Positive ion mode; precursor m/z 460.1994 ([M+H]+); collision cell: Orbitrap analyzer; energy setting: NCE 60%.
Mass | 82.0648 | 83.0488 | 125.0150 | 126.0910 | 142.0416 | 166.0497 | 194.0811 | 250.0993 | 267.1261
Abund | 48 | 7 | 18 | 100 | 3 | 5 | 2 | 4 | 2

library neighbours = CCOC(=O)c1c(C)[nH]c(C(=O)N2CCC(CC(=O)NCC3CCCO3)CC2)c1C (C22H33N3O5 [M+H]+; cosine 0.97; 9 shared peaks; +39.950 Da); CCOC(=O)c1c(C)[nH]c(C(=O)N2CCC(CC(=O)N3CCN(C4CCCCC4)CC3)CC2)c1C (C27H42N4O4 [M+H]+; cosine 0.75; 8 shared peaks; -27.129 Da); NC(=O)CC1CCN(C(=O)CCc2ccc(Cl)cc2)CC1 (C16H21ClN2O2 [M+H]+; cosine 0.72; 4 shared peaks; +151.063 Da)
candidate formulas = C16H31ClF5N3O4 (-0.4 ppm), C24H30ClN3O4 (-0.8 ppm), C15H29ClF3N9S (+3.0 ppm), C14H30F5N5O4S (-3.8 ppm), C27H29ClF3N (-4.2 ppm); 87 CHNOPSFCl formulas within 5 ppm
formula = C24H30ClN3O4
diagnostic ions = 125.0150 = chlorobenzyl
smiles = CCOC(=O)c1c(C)[nH]c(C(=O)N2CCC(CC(=O)NCc3ccccc3Cl)CC2)c1C
